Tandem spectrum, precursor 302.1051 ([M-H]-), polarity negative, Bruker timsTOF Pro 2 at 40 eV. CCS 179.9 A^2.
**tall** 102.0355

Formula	C17H13N5O
Precursor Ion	C17H12N5O-
Fragments	102.0355 C7H4N-
Groups	amide; nitrile; benzene ring
Smiles	Cn1cnc(-c2cccc(NC(=O)c3cccc(C#N)c3)c2)n1
